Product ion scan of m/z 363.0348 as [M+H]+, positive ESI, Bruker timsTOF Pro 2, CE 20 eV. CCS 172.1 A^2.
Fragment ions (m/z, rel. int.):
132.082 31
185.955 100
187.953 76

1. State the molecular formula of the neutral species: C16H15BrN2O3
2. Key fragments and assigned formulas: 185.955 C6H5BrNO+, 132.082 C9H10N+
3. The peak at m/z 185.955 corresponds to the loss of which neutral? C10H11NO2
4. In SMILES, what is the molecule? c1(C(=O)N2Cc3ccccc3CC2C(=O)O)cc(Br)cn1C
